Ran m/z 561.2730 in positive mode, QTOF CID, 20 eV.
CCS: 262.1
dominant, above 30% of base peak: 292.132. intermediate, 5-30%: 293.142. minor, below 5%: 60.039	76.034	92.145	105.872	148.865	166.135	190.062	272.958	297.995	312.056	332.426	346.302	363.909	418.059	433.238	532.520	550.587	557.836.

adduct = [2M+Na]+
neutral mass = 269.1416
formula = C17H19NO2
groups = amide, methoxy, benzene ring
smiles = COCC(=O)NC(c1ccccc1)c1ccc(C)cc1
